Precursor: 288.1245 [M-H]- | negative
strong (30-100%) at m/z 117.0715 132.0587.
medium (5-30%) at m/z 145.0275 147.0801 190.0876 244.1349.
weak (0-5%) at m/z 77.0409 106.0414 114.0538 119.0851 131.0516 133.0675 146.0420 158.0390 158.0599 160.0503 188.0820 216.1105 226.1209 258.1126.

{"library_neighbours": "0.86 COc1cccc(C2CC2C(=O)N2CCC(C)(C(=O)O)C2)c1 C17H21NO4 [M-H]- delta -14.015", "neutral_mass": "289.1314", "formula": "C16H19NO4", "fragments": "190.0876 C11H12NO2-; 132.0587 C9H8O-; 117.0715 C9H9-", "smiles": "COc1cccc(C2CC2C(=O)N2CCC(C(=O)O)C2)c1", "name": "1-[2-(3-methoxyphenyl)cyclopropanecarbonyl]pyrrolidine-3-carboxylic acid", "instrument": "Bruker timsTOF Pro 2", "collision_energy": "40 eV", "ccs": "168.9"}
